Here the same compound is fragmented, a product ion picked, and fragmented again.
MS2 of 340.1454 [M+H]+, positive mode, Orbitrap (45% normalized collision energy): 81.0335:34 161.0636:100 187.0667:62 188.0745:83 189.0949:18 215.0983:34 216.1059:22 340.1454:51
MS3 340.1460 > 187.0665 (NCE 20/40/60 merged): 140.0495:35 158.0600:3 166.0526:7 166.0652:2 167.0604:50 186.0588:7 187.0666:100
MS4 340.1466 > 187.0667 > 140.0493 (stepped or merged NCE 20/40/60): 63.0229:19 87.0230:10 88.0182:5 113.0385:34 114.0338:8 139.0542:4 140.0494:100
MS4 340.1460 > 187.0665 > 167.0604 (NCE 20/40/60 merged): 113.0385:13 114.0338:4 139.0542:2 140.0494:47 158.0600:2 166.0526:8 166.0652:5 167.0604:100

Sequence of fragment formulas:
C19H19FN3O2+ -(C8H11NO2)-> C11H8FN2+ -(CH2FN)-> C10H6N+
C19H19FN3O2+ -(C8H11NO2)-> C11H8FN2+ -(FH)-> C11H7N2+
{"formula": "C19H18FN3O2", "smiles": "O=C(NCc1ccco1)C1CCCN1c1ccnc2c(F)cccc12"}
